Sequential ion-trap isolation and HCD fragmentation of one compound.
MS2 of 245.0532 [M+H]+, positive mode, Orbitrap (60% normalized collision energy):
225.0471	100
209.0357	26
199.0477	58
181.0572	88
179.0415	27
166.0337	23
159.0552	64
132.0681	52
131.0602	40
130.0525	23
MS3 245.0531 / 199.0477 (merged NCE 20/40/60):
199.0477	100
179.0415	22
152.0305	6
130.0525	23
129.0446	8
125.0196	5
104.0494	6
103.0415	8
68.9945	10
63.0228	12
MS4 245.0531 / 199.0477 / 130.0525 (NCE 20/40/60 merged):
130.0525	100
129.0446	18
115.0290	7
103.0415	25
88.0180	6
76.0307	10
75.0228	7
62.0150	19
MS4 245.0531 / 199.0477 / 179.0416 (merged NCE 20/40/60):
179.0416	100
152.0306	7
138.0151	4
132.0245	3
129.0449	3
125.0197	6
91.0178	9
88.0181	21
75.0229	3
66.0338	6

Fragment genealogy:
C10H8F3N2O2+, minus CH2O2 gives C9H6F3N2+, minus CF3 gives C8H6N2+
C10H8F3N2O2+, minus CH2O2 gives C9H6F3N2+, minus FH gives C9H5F2N2+
Q: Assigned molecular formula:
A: C10H7F3N2O2
Q: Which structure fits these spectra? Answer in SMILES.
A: Cn1c(C(F)(F)F)nc2cc(C(=O)O)ccc21
